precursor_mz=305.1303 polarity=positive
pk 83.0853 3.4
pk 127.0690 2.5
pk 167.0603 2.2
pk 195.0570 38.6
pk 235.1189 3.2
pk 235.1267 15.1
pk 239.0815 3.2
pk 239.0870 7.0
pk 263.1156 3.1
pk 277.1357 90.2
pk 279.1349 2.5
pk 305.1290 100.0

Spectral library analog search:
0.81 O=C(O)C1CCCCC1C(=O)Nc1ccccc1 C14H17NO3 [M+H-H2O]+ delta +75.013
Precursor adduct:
[M+Na]+
Q: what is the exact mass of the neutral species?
282.1402
Candidate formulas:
C11H23FN2O3S (-0.9 ppm), C12H16F2N6 (+2.2 ppm), C14H22N2O2S (+3.1 ppm), C15H23O3P (+9.2 ppm); 22 CHNOPSFCl formulas within 10 ppm
Provide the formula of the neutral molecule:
C14H22N2O2S
Functional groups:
urea, thiophene
Best-matching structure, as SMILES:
Cc1cscc1NC(=O)NCCCC1CCCCO1
MS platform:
Bruker timsTOF Pro 2
Which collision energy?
20 eV
Collision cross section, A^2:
173.3
